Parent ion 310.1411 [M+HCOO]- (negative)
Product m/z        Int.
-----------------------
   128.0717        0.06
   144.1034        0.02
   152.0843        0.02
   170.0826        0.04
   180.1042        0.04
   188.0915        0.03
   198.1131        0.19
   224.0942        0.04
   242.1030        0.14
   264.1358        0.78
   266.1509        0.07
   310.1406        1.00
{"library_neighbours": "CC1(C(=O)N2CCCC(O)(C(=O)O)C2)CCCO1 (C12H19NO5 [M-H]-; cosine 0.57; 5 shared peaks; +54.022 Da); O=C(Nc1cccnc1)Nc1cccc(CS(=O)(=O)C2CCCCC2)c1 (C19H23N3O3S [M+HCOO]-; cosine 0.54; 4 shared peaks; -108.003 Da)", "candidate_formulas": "C13H19N3O3 (+1.0 ppm), C10H20FN3O4 (-3.3 ppm), C12H24ClNO3 (-5.9 ppm), C13H22ClF2N (+7.6 ppm), C11H16FN7 (-8.4 ppm); 10 CHNOPSFCl formulas within 10 ppm", "formula": "C13H19N3O3", "precursor_ion": "C14H20N3O5-", "smiles": "Cn1cc(CCC(=O)NC2CCCC2C(=O)O)cn1", "name": "rac-(1R,2S)-2-[3-(1-methyl-1H-pyrazol-4-yl)propanamido]cyclopentane-1-carboxylic acid", "instrument": "Bruker timsTOF Pro 2", "collision_energy": "20 eV", "ccs": "172.2"}
